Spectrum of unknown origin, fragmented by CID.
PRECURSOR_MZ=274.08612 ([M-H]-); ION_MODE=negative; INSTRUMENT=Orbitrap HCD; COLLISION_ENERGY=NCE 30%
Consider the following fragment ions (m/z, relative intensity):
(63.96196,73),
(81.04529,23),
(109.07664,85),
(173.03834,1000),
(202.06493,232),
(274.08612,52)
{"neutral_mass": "275.0940", "precursor_ion": "C10H16N3O4S-", "fragments": "202.06493 C7H12N3O2S-, 173.03834 C6H9N2O2S-, 109.07664 C6H9N2-, 63.96196 O2S-", "formula": "C10H17N3O4S", "rdbe": "4", "groups": "carboxylic acid; sulfonamide; imidazole", "smiles": "CCn1cc(S(=O)(=O)N(C)C(C)C(=O)O)nc1C", "name": "(2S)-2-(N-methyl-1-ethyl-2-methyl-1H-imidazole-4-sulfonamido)propanoic acid"}
